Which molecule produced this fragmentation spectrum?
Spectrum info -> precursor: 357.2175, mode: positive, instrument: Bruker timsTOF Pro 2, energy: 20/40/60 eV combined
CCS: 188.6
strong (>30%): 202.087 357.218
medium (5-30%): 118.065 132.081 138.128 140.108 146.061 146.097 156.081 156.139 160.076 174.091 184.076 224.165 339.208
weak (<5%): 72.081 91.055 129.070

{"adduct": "[M+H]+", "neutral_mass": "356.2100", "precursor_ion": "C21H29N2O3+", "fragments": "202.087 C12H12NO2+, 156.139 C9H18NO+, 146.061 C9H8NO+", "formula": "C21H28N2O3", "rdbe": "9", "groups": "amide; lactam; benzene ring; morpholine", "smiles": "CC1(C)CN(C(=O)CCCc2ccc3c(c2)CC(=O)N3)C2CCCC2O1"}
